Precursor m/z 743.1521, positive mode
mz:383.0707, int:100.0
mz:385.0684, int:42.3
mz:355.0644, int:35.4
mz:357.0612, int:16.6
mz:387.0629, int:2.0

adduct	[2M+Na]+
neutral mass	360.0812
formula	C17H17ClN4OS
fragments	383.0707 C17H17ClN4NaOS+, 355.0644 C17H17ClN2NaOS+
smiles	C#CCCC1(CCNC(=O)CCc2nc3cc(Cl)ccc3s2)N=N1
instrument	Bruker timsTOF Pro 2
collision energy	stepped 20/40/60 eV
ccs	253.1
